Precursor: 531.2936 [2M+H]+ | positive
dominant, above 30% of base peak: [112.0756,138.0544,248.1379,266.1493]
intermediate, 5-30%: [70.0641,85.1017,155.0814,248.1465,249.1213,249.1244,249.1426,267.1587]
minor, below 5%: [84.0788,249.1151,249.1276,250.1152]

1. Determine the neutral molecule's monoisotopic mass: 265.1426
2. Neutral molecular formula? C13H19N3O3
3. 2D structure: CCc1nc(C(=O)NC2CCC(=O)NC2C)c(C)o1
4. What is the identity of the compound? 2-ethyl-5-methyl-N-(2-methyl-6-oxopiperidin-3-yl)-1,3-oxazole-4-carboxamide
5. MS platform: Bruker timsTOF Pro 2
6. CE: 40 eV
7. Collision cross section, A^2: 237.8
